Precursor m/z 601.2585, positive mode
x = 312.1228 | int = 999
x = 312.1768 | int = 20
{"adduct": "[2M+Na]+", "formula": "C14H16FN5O", "fragments": "312.1228 C14H16FN5NaO+", "instrument": "Bruker timsTOF Pro 2", "collision_energy": "20 eV", "ccs": "251.4"}
